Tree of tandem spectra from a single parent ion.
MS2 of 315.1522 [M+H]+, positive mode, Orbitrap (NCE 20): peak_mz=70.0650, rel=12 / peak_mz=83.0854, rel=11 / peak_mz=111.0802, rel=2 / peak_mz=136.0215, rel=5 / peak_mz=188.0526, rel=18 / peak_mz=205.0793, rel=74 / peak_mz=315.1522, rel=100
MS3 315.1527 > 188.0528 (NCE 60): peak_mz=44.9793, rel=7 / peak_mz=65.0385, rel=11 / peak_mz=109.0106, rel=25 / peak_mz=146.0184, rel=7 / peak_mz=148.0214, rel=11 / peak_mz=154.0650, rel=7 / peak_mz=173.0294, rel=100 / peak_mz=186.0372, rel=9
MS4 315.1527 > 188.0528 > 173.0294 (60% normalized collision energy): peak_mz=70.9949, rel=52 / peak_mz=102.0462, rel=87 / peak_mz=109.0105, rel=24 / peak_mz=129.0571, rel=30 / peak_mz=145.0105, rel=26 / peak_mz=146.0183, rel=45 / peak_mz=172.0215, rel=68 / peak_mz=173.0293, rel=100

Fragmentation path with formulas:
C18H23N2OS+ -(C7H13NO)-> C11H10NS+ -(CH3)-> C10H7NS+
Chemical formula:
C18H22N2OS
Any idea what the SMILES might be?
O=C(C1CCCCC1)N1CCCC1c1nc2ccccc2s1
